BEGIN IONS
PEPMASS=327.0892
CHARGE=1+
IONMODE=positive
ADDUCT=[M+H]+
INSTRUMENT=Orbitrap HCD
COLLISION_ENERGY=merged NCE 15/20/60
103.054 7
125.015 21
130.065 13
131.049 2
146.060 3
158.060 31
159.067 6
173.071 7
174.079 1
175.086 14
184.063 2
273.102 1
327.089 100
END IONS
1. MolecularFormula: C18H15ClN2O2
2. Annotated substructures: amide; benzene ring; pyridine; furan; aryl chloride
3. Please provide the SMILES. O=C(Cc1ccccc1Cl)NCc1cncc(-c2ccco2)c1
